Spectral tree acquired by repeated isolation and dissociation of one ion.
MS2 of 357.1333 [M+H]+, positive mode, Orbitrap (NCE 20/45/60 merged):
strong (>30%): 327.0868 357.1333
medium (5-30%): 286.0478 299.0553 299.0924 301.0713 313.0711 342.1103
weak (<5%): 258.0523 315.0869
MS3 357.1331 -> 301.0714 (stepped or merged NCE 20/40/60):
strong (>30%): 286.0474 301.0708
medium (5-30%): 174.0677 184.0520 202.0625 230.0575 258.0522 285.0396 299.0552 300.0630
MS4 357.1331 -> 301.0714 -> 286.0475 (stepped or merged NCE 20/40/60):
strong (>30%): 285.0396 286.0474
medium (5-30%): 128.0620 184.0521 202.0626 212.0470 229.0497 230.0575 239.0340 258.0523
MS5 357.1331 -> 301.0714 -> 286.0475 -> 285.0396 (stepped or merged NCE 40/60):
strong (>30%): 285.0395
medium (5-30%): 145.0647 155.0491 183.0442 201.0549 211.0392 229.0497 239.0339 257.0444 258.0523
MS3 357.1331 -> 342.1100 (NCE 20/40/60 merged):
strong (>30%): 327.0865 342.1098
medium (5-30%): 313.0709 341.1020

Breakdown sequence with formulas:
C20H21O6+ -(C4H8)-> C16H13O6+ -(CH3)-> C15H10O6+ -(H)-> C15H9O6+
C20H21O6+ -(CH3)-> C19H18O6+
FORMULA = C20H20O6
NAME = (+/-)-Deoxyherqueinone
SMILES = COC1=C(O)c2c(O)c3c(c4c(C)cc(O)c(c24)C1=O)OC(C)C3(C)C
